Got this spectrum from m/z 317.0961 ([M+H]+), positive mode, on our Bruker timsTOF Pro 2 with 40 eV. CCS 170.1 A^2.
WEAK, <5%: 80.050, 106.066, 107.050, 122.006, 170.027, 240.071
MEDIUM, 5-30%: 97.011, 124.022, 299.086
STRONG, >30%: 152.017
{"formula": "C16H16N2O3S", "smiles": "O=C(O)CCc1ccc(NC(=O)c2csc(C3CC3)n2)cc1"}
